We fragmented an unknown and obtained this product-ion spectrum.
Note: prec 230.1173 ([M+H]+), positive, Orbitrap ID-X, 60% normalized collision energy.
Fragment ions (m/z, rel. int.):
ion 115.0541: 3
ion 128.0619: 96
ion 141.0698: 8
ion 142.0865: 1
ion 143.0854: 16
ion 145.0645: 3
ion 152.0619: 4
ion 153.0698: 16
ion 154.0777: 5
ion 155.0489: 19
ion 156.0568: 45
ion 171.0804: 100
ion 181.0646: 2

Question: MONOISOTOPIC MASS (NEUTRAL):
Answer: 229.1103
Question: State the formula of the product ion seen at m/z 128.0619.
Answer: C10H8+
Question: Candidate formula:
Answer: C14H15NO2
Question: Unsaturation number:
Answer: 8
Question: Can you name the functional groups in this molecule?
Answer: ester, methoxy, primary amine, benzene ring
Question: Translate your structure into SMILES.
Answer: NC(CC(=O)OC)c1cccc2ccccc12
